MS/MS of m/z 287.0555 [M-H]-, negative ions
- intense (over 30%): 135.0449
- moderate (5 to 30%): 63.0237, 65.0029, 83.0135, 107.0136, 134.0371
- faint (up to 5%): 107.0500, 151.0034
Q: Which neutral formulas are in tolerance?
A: C15H12O6 (-2.1 ppm), C16H13FO2S (+2.6 ppm), C8H12N6O4S (-4.5 ppm), C13H12ClF3N2 (-4.6 ppm); 26 CHNOPSFCl formulas within 5 ppm
Q: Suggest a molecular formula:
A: C15H12O6
Q: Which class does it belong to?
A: Phenylpropanoids and polyketides > Flavonoids > Flavans
Q: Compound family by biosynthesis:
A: Shikimates and Phenylpropanoids / Flavonoids / Flavanones
Q: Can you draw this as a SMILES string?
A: O=C1CC(c2ccc(O)c(O)c2)Oc2cc(O)cc(O)c21
Q: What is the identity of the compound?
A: Eriodictyol
Q: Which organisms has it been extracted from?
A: Vicia faba, Arachis hypogaea, Xerochrysum bracteatum, Thymus vulgaris and others
Q: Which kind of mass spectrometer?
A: Orbitrap ID-X
Q: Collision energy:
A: 60% (normalized)
